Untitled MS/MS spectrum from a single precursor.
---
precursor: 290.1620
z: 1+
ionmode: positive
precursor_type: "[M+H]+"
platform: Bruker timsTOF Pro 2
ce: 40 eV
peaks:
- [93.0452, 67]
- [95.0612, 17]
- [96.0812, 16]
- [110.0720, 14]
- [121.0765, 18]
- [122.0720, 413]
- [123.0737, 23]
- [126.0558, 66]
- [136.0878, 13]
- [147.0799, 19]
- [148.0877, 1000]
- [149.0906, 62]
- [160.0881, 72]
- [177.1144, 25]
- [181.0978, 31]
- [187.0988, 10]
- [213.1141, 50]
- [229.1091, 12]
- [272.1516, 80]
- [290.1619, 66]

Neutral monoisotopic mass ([M+H]+): 290.1620 - 1.0073 = 289.1547 Da
My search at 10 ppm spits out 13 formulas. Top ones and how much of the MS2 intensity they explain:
C11H20FN5O3 -1.0 ppm, 99%
C14H19N5O2 +2.9 ppm, 100%
C9H17F2N9 -9.6 ppm, 84%
Coverage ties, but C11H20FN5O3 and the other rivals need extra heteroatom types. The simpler C14H19N5O2 is right (+2.9 ppm; RDBE 8).
How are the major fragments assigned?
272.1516 C14H18N5O+, loss of water (H2O)
160.0881 C9H10N3+, loss of C5H10N2O2
148.0877 C8H10N3+, loss of C6H10N2O2
122.0720 C6H8N3+, loss of C8H12N2O2
93.0452 C5H5N2+, loss of C9H15N3O2
Structural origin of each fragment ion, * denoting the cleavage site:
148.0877 *C1CN(c2ncc(C)cn2)C1
93.0452 *c1ncc(C)cn1
Assigned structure CNC(=O)C1CC(=O)N(C2CN(c3ncc(C)cn3)C2)C1; molecular formula C14H19N5O2.
